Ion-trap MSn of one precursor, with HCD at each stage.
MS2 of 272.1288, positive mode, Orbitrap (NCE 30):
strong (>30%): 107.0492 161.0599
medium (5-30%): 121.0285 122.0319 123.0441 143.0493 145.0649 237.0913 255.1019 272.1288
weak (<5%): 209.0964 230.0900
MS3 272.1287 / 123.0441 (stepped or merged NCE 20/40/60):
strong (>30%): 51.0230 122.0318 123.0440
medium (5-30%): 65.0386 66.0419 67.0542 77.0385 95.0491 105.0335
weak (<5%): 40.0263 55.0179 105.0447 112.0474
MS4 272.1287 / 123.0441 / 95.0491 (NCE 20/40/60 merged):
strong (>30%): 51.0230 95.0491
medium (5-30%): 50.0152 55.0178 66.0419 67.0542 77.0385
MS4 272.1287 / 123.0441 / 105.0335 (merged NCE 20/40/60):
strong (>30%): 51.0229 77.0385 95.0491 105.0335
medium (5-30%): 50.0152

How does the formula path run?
C16H18NO3+, minus C9H11NO gives C7H7O2+, minus CO gives C6H7O+
C16H18NO3+, minus C9H11NO gives C7H7O2+, minus H2O gives C7H5O+
Question: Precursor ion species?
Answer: [M+H]+
Question: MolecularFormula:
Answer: C16H17NO3
Question: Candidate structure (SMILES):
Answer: Oc1ccc(CC2NCCc3cc(O)c(O)cc32)cc1
Question: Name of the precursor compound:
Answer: Norcoclaurine
